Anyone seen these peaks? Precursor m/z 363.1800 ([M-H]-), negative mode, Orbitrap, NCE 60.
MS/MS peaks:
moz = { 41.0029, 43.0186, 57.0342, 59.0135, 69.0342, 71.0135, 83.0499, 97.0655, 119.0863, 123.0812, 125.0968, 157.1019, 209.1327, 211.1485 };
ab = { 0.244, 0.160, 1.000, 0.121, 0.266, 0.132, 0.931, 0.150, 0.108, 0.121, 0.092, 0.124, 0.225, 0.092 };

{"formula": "C20H28O6", "rdbe": "7", "smiles": "CC12CCC(O)C(C)(CO)C1CCC(=C)C2C=CC(=CC(=O)O)C(=O)O", "name": "Andrographic acid", "reported_from": "Andrographis paniculata"}
